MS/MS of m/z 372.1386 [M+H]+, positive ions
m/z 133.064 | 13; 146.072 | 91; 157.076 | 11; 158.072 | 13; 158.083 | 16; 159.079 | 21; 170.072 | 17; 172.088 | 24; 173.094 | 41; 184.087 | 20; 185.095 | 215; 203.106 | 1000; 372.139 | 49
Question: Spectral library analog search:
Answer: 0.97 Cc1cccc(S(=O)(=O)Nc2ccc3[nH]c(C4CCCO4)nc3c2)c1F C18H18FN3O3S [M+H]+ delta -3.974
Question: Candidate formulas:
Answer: C19H21N3O3S (+2.6 ppm), C17H18FN7S (-4.1 ppm), C13H21ClF3N5O2 (-6.1 ppm); 93 CHNOPSFCl formulas within 10 ppm
Question: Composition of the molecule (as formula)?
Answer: C19H21N3O3S
Question: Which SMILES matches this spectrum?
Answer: CCc1ccccc1S(=O)(=O)Nc1ccc2[nH]c(C3CCCO3)nc2c1
Question: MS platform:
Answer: Bruker timsTOF Pro 2
Question: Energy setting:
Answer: 40 eV
Question: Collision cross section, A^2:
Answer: 195.4
